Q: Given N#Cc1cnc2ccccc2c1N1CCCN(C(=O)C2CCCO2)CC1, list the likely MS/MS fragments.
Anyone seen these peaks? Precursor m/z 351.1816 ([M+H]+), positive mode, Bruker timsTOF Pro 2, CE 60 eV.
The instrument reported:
71.050|36,
84.045|14,
84.081|25,
112.076|32,
125.060|5,
128.049|5,
143.061|5,
154.053|11,
155.061|26,
168.069|19,
169.076|83,
170.073|37,
181.066|81,
182.072|100,
183.092|12,
194.076|8,
195.078|5,
196.087|52,
208.088|12,
210.103|15
Collision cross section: 178.7
